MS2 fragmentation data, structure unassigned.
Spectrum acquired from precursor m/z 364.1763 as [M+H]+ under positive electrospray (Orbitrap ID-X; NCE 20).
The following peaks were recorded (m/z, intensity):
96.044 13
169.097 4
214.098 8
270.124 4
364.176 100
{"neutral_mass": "363.1695", "precursor_ion": "C20H22N5O2+", "formula": "C20H21N5O2", "rdbe": "13", "smiles": "CC(C)(C)c1cc(C(=O)Nc2cccc(C(=O)Nc3ccncc3)c2)n[nH]1"}
